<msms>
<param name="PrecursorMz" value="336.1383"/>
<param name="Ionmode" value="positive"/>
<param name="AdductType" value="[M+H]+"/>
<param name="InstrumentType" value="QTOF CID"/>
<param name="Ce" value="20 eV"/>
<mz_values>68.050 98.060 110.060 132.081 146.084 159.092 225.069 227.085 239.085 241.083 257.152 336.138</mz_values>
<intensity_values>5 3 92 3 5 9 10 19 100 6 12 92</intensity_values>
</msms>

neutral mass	335.1304
precursor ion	C16H22N3O3S+
fragments	257.152 C15H19N3O+, 239.085 C11H15N2O2S+, 227.085 C10H15N2O2S+, 225.069 C10H13N2O2S+, 110.060 C6H8NO+
formula	C16H21N3O3S
smiles	Cc1noc(C)c1CNc1cccc2c1CCN(S(C)(=O)=O)C2
